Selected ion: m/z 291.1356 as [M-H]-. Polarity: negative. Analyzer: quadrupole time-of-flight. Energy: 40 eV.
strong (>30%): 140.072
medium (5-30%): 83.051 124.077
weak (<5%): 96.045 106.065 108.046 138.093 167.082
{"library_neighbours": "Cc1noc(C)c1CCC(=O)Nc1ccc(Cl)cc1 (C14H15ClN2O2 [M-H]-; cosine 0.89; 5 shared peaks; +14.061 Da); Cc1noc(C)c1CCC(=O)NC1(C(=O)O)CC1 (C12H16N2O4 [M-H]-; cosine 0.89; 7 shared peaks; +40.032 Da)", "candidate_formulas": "C15H20N2O4 (+1.9 ppm), C10H21ClN6O2 (+4.9 ppm), C13H25FN2S2 (-4.9 ppm), C10H20F4N2O3 (+6.4 ppm); 23 CHNOPSFCl formulas within 10 ppm", "formula": "C15H20N2O4", "smiles": "Cc1noc(C)c1CCC(=O)NC1CC(C(=O)O)C2CC12"}
